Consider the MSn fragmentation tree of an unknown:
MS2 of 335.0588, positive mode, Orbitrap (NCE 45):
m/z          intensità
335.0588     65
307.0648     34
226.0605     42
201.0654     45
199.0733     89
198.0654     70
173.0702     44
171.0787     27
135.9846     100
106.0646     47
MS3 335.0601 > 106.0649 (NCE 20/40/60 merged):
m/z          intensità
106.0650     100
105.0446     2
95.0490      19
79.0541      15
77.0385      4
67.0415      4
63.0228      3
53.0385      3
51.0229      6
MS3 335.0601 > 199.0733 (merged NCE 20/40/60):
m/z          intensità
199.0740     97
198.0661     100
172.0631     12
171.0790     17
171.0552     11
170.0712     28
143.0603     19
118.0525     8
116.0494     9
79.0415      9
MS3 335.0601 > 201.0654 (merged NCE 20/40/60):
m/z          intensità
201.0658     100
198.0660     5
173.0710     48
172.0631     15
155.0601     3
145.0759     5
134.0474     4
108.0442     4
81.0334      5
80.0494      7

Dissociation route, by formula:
C17H11N4O2S+ -(C6H2NOS)-> C11H9N3O+
{"adduct": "[M+H]+", "formula": "C17H10N4O2S", "smiles": "N#Cc1ccsc1C(=O)Nc1ccc2nc(-c3ccco3)[nH]c2c1"}
